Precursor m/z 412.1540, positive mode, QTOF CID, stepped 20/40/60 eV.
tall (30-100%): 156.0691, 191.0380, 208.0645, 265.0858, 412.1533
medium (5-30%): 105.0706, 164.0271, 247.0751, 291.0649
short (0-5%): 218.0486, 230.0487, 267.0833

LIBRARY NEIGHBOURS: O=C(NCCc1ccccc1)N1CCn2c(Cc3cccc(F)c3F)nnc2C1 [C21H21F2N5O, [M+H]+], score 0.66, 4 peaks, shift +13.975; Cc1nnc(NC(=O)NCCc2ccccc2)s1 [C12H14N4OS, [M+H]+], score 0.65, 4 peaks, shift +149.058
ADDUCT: [M+H]+
FORMULA: C21H22ClN5O2
RDBE: 13
NAME: N-{[2-chloro-6-(1H-imidazol-1-yl)phenyl]methyl}-2-({[(4-methylphenyl)methyl]carbamoyl}amino)acetamide
SMILES: Cc1ccc(CNC(=O)NCC(=O)NCc2c(Cl)cccc2-n2ccnc2)cc1
